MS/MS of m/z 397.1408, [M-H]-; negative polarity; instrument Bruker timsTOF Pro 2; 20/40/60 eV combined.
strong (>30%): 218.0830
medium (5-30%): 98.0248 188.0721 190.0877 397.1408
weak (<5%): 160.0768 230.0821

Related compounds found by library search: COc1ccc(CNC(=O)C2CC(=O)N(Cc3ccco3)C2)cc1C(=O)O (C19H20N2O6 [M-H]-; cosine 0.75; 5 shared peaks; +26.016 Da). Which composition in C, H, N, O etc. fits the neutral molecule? C21H22N2O6. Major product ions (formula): 218.0830 C12H12NO3-; 190.0877 C11H12NO2-; 188.0721 C11H10NO2-; 98.0248 C4H4NO2-. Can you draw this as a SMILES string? COc1ccc(N2CC(C(=O)NCc3ccc(OC)c(C(=O)O)c3)CC2=O)cc1.
